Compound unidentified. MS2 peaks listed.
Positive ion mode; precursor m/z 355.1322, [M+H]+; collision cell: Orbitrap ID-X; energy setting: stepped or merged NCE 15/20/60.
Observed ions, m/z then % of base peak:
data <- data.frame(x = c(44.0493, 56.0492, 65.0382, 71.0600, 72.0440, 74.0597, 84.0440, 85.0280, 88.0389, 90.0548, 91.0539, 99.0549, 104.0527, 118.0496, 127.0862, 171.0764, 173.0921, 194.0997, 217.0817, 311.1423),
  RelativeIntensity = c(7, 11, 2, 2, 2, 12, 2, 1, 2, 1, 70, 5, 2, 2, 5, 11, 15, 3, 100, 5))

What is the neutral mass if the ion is [M+H]+? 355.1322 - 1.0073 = 354.1249 Da.
Of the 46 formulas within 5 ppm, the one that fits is C16H22N2O5S (-0.1 ppm, RDBE 7).
Fragment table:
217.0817 C8H13N2O5+, loss of C8H10S
173.0921 C7H13N2O3+, loss of C9H10O2S
171.0764 C7H11N2O3+, loss of C9H12O2S
91.0539 C7H7+, loss of C9H16N2O5S; benzyl/tropylium
74.0597 C3H8NO+, loss of C13H15NO4S
56.0492 C3H6N+, loss of C13H17NO5S
44.0493 C2H6N+, loss of C14H17NO5S
Final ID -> CSCCC(NC(=O)OCc1ccccc1)C(=O)NC(C)C(=O)O | C16H22N2O5S
Why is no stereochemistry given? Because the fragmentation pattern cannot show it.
